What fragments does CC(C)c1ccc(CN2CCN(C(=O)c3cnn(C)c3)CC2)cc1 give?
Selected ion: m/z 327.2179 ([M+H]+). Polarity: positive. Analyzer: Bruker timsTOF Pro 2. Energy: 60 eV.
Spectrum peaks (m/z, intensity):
DOMINANT (> 30 %): 91.0547 [C7H7+] 105.0705 [C8H9+] 117.0705 [C9H9+] 118.0782 [C9H10+]
INTERMEDIATE (5–30 %): 77.0385 [C6H5+] 79.0545 [C6H7+] 93.0701 [C7H9+] 103.0547 [C8H7+] 109.0402 [C5H5N2O+] 115.0547 [C9H7+] 131.0863 [C10H11+] 133.1019 [C10H13+]
CCS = 191.1
